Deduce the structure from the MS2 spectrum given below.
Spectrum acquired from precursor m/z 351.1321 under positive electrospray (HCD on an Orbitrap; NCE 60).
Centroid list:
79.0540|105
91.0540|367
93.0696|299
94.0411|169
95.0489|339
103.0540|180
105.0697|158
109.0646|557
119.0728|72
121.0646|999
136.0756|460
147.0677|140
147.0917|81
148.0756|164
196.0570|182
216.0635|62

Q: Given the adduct [M+H]+, what is the neutral mass? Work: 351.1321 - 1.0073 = 350.1248 Da.
Taking C18H17F3N2O2 from the 45 candidates at 5 ppm (+1.7 ppm error, RDBE 10).
Observed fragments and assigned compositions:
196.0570 C10H8F2NO+, loss of C8H10FNO
136.0756 C8H10NO+, loss of C10H8F3NO
109.0646 C7H9O+, loss of C11H9F3N2O
103.0540 C8H7+, loss of C10H11F3N2O2
95.0489 C6H7O+, loss of C12H11F3N2O
93.0696 C7H9+, loss of C11H9F3N2O2
91.0540 C7H7+, loss of C11H11F3N2O2; benzyl/tropylium
Taken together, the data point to COc1cccc(C=NN(C(=O)C(F)(F)F)c2ccc(C)cc2C)c1 (C18H17F3N2O2).
